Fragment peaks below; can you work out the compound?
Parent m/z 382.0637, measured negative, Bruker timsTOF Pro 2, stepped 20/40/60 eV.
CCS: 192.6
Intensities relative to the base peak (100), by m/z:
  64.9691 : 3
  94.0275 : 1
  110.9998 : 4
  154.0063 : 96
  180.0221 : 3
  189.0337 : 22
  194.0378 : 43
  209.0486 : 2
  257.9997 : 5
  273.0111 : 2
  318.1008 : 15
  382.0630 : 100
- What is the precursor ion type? [M-H]-
- Which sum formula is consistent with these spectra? C16H18ClN3O4S
- What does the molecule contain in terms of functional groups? amide, sulfonamide, benzene ring, aryl chloride
- Structure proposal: CCc1cc(CNS(=O)(=O)C2CN(C(=O)c3cccc(Cl)c3)C2)on1
